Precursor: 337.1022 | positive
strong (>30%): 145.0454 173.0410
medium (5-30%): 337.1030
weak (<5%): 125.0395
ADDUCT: [M+H]+
NEUTRAL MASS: 336.0944
FORMULA: C16H17FN2O3S
FRAGMENTS: 145.0454 C10H6F+
RDBE: 9
SMILES: N1(C(=O)c2ccc(F)c3ccccc23)CCCC(S(N)(=O)=O)C1
INSTRUMENT: Bruker timsTOF Pro 2
COLLISION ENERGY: 20/40/60 eV combined
CCS: 171.2
